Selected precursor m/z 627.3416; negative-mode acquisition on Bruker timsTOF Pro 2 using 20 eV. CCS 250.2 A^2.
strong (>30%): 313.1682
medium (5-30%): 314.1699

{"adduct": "[2M-H]-", "formula": "C17H22N4O2", "fragments": "313.1682 C17H21N4O2-"}
